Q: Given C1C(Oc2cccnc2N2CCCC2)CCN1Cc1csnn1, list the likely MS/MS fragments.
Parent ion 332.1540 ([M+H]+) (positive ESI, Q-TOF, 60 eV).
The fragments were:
# strong
70.0652	70.9951	123.0557	163.0869	165.1027
# medium
79.0537	82.0290	82.0650	94.0290	106.0654	111.0556	135.0556
Collision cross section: 167.9
